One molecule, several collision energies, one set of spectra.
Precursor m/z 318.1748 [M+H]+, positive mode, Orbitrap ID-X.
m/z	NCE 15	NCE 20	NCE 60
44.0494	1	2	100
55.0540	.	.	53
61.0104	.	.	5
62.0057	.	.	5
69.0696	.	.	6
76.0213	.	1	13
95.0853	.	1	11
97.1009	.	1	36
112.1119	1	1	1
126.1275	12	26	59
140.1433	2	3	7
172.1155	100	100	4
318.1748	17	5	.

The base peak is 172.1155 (C9H18NS+) when the collision energy is low and 44.0494 (C2H6N+) when it is high.
Fragment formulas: 172.1155 C9H18NS+, 126.1275 C8H16N+, 97.1009 C7H13+, 95.0853 C7H11+, 76.0213 C2H6NS+, 55.0540 C4H7+, 44.0494 C2H6N+
Proposed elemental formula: C16H23N5S
Tentative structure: c1ccc(-n2nnnc2SCCNCC2CCCCC2)cc1
